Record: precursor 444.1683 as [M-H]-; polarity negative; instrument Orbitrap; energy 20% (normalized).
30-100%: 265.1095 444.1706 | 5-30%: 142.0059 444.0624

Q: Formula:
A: C24H23N5O4
Q: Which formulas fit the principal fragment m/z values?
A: 265.1095 C15H13N4O-
